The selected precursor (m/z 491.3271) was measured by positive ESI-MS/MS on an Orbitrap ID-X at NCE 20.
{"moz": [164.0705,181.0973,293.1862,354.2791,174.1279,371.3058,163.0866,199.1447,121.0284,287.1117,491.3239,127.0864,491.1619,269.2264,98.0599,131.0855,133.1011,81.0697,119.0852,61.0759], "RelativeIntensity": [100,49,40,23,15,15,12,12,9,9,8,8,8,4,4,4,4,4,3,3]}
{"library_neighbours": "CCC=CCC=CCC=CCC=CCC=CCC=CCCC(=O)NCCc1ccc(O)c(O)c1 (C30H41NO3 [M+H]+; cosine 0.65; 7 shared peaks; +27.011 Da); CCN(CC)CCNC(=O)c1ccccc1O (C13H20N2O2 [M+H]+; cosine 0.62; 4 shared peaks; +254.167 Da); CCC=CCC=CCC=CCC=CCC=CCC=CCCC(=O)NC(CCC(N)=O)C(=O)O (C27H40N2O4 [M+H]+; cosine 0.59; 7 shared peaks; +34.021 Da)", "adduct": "[M+H]+", "neutral_mass": "490.3195", "candidate_formulas": "C31H42N2O3 (+0.6 ppm), C26H43ClN6O (+2.3 ppm), C25H44F2N2O5 (-4.1 ppm), C31H42F4 (-5.0 ppm); 42 CHNOPSFCl formulas within 5 ppm", "formula": "C31H42N2O3", "precursor_ion": "C31H43N2O3+", "name": "Edasalonexent", "smiles": "CCC=CCC=CCC=CCC=CCC=CCC=CCCC(=O)NCCNC(=O)c1ccccc1O"}
